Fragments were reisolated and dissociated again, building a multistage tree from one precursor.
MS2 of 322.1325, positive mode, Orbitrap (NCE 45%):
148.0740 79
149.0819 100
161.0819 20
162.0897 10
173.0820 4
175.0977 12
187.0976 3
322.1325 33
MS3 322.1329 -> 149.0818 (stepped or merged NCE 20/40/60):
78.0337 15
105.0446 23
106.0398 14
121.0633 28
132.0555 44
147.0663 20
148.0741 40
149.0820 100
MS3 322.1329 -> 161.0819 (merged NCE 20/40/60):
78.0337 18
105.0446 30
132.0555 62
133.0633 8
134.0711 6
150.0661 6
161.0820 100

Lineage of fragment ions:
C14H20N5O2S+ -(C7H11NO2S)-> C7H9N4+
C14H20N5O2S+ -(C6H11NO2S)-> C8H9N4+
ADDUCT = [M+H]+
FORMULA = C14H19N5O2S
SMILES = Cn1ccc2c(N3CCN(S(=O)(=O)C4CC4)CC3)ncnc21
